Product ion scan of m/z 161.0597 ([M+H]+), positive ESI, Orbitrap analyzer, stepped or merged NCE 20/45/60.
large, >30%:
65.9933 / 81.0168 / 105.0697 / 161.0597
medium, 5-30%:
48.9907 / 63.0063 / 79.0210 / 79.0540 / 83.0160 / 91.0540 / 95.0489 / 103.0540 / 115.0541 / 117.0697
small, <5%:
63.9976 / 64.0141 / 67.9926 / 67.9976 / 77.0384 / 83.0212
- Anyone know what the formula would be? C10H8O2
- Can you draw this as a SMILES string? Cc1ccc2oc(=O)ccc2c1
- Best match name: 6-Methylcoumarin
